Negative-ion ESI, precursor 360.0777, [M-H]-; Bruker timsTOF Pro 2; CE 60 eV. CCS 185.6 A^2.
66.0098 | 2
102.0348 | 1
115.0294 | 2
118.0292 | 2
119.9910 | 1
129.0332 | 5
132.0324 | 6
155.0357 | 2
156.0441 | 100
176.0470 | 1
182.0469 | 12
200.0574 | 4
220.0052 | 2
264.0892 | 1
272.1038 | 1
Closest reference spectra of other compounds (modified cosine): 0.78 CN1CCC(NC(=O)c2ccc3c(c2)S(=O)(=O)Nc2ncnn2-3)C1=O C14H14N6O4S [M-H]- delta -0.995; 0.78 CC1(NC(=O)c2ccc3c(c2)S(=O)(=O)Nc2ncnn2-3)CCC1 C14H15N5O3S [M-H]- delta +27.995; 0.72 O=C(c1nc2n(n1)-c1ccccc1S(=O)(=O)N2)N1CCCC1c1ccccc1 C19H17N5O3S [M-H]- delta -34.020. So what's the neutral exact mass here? 361.0845. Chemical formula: C15H15N5O4S. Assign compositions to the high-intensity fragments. 200.0574 C9H6N5O-, 182.0469 C9H4N5-. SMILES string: c1c(C(=O)NC2C=CC(CO)C2)ccc2c1S(=O)(=O)Nc1ncnn1-2.
